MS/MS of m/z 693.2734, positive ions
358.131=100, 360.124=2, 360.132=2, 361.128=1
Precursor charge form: [2M+Na]+. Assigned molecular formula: C15H21N5O2S. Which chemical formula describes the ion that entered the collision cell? C30H42N10NaO4S2+. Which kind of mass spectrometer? Bruker timsTOF Pro 2. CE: 40 eV. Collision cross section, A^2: 266.9.
